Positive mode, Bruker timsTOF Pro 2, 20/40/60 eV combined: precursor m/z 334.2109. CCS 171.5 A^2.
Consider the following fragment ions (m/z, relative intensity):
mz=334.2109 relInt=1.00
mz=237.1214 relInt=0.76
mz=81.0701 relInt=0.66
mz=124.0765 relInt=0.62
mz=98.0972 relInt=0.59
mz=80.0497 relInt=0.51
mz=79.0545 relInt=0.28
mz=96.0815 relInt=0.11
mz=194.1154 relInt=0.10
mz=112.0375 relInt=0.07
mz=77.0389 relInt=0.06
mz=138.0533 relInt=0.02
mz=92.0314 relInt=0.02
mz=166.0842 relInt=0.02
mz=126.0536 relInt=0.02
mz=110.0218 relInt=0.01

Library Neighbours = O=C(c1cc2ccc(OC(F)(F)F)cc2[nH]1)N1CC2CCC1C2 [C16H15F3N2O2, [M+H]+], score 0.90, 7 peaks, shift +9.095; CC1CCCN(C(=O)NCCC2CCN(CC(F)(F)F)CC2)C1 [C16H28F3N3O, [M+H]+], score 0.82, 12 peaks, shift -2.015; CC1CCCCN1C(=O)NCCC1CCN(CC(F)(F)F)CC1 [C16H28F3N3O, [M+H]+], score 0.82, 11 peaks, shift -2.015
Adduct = [M+H]+
Formula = C16H26F3N3O
Fragments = 237.1214 C10H16F3N2O+; 194.1154 C9H15F3N+; 124.0765 C7H10NO+; 98.0972 C6H12N+; 96.0815 C6H10N+; 81.0701 C6H9+; 80.0497 C5H6N+; 79.0545 C6H7+
Smiles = C1CC(CCNC(=O)N2CC3CCC2C3)CCN1CC(F)(F)F
